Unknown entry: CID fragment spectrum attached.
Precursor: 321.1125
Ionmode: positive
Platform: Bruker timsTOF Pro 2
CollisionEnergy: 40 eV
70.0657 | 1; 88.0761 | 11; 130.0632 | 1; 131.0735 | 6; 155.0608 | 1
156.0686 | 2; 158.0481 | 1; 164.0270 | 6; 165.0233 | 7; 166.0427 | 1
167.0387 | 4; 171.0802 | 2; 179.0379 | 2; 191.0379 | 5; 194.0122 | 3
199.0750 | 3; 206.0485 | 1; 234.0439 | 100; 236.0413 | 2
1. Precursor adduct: [M+H]+
2. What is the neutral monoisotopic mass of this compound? 320.1040
3. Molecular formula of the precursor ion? C15H18ClN4O2+
4. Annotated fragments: 234.0439 C11H9ClN3O+, 191.0379 C10H8ClN2+, 88.0761 C4H10NO+
5. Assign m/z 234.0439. C11H9ClN3O+
6. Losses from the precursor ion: C4H9NO (morpholine) to 234.0439
7. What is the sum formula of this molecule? C15H17ClN4O2
8. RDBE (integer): 9
9. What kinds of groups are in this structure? urea; benzene ring; morpholine; pyrazole; aryl chloride
10. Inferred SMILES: Cc1cc(NC(=O)N2CCOCC2)nn1-c1cccc(Cl)c1
11. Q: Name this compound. N-[1-(3-chlorophenyl)-5-methyl-1H-pyrazol-3-yl]morpholine-4-carboxamide
